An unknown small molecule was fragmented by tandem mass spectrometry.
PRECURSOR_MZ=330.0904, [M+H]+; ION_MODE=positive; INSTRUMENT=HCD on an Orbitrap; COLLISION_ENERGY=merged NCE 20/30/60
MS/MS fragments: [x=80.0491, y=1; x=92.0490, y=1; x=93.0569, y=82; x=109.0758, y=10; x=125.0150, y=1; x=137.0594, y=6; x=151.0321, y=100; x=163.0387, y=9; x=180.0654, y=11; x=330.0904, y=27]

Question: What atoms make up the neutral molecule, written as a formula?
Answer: C16H15N3O3S
Question: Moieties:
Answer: amide, benzene ring, pyridine
Question: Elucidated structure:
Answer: O=C(NC(=S)NCc1cccnc1)c1ccc2c(c1)OCCO2
Question: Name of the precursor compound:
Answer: N-(2,3-dihydro-1,4-benzodioxin-6-ylcarbonyl)-N'-(3-pyridinylmethyl)thiourea
